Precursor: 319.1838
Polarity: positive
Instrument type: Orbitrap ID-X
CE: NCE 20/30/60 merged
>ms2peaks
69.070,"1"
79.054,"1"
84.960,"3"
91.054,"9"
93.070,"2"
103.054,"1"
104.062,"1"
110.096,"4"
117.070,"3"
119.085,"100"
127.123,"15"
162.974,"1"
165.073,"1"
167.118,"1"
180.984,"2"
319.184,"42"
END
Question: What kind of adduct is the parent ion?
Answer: [M+H]+
Question: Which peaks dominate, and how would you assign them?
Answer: 127.123 C7H15N2+; 119.085 C9H11+; 91.054 C7H7+
Question: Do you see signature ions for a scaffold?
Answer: 91.054 = benzyl/tropylium
Question: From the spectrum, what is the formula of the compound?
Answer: C18H26N2OS
Question: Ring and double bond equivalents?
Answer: 7
Question: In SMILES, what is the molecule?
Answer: Cc1cc(C)cc(CSCC(=O)NN=C2CCCCCC2)c1
